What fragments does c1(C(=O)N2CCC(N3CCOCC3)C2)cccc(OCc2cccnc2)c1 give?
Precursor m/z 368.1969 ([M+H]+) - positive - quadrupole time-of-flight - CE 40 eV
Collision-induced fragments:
**high [above 30% of base peak]** 212.0712 [C13H10NO2+]
**mid [5-30%]** 184.0750 [C12H10NO+], 156.0811 [C11H10N+], 92.0493 [C6H6N+]
**low [below 5%]** 213.0807 [C13H11NO2+], 183.0678 [C12H9NO+], 128.0599
